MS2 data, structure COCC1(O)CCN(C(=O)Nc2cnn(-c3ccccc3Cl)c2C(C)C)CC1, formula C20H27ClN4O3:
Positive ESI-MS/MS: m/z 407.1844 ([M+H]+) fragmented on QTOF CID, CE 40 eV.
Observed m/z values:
mz,intensity,formula
96.082,7,C6H10N+
128.108,2,C7H14NO+
184.100,2,C12H12N2+
219.069,3,C12H12ClN2+
220.028,20,C10H7ClN3O+
227.107,3,
262.075,100,C13H13ClN3O+
